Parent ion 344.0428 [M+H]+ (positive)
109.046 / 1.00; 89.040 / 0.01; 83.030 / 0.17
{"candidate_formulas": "C14H14FNO4S2 (+2.0 ppm), C10H19ClN3O2PS2 (+3.0 ppm), C9H12F3N5O2S2 (-8.5 ppm), C10H10FN7O2S2 (+9.9 ppm); 106 CHNOPSFCl formulas within 10 ppm", "formula": "C14H14FNO4S2", "fragments": "109.046 C7H6F+", "smiles": "S(=O)(=O)(c1csc(C(=O)OC)c1)N(C)Cc1cccc(F)c1", "instrument": "Bruker timsTOF Pro 2", "collision_energy": "60 eV", "ccs": "243.6"}
